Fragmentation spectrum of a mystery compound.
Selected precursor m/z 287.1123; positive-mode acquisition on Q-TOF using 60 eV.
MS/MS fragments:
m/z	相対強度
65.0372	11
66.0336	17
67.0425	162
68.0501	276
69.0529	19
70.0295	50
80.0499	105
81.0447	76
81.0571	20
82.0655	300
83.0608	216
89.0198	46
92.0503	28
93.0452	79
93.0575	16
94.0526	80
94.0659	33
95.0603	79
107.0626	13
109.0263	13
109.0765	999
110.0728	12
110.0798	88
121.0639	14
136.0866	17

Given [M+H]+, one obtains M = 287.1123 - 1.0073 = 286.1050 Da.
Taking C12H13F3N4O from the 34 candidates at 10 ppm (+3.1 ppm error, RDBE 7).
Interpreting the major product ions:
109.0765 C6H9N2+, loss of C6H5F3N2O
94.0526 C5H6N2+, loss of C7H8F3N2O
93.0452 C5H5N2+, loss of C7H9F3N2O
83.0608 C4H7N2+, loss of C8H7F3N2O
80.0499 C5H6N+, loss of C7H8F3N3O
Possible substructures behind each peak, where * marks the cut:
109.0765 *C(C)c1cnn(C)c1
83.0608 *c1cnn(C)c1
Hence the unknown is CC(c1cnn(C)c1)c1nc(C2(C(F)(F)F)CC2)no1, corresponding to C12H13F3N4O.
